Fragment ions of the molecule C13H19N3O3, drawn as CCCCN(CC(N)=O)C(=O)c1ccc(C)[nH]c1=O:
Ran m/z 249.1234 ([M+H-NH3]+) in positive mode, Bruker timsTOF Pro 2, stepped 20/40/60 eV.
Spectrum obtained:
80.050 9 C5H6N+
108.045 12 C6H6NO+
136.040 100 C7H6NO2+
221.129 3 C12H17N2O2+
CCS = 155.4
